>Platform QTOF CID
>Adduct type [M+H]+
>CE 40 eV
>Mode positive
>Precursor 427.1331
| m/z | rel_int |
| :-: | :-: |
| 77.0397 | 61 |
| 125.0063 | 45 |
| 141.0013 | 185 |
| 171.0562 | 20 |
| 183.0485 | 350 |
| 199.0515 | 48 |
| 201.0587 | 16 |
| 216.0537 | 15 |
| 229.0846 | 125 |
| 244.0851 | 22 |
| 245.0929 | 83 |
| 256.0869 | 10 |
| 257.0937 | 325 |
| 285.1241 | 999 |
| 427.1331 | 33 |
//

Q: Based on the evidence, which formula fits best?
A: C22H22N2O5S
Q: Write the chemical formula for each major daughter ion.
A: 285.1241 C16H17N2O3+, 257.0937 C14H13N2O3+, 245.0929 C13H13N2O3+, 183.0485 C9H11O2S+, 141.0013 C6H5O2S+
Q: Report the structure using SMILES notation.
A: O=c1ccc(-c2ccc3c(c2)OCCCO3)nn1CCCS(=O)(=O)c1ccccc1
